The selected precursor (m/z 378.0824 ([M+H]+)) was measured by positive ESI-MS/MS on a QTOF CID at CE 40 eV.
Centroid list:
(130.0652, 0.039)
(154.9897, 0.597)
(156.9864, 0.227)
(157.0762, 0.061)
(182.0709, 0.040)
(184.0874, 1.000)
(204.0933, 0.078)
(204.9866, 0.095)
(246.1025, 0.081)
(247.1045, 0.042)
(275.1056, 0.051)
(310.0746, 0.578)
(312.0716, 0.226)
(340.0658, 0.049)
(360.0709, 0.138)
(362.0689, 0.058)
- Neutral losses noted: H2O (water) to 360.0709
- Proposed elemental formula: C18H14ClF2N3O2
- Which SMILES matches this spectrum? Cc1cn(-c2ccccc2)nc1NC(=O)c1cc(Cl)ccc1OC(F)F
